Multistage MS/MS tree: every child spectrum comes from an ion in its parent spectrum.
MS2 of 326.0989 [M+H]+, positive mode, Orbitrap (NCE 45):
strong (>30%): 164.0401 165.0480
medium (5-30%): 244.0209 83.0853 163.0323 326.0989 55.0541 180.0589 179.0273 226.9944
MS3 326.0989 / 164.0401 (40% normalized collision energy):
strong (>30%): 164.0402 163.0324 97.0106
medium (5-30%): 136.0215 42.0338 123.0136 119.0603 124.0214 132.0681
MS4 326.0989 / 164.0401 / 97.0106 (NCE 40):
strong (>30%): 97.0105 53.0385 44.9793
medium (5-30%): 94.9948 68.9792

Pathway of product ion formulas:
C14H20N3O2S2+, minus C6H12NO2S gives C8H8N2S+
Best-fit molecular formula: C14H19N3O2S2
Inferred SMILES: Cn1nccc1-c1csc(S(=O)(=O)NC2CCCCC2)c1
Identified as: N-CYCLOHEXYL-4-(1-METHYL-1H-PYRAZOL-5-YL)THIOPHENE-2-SULFONAMIDE
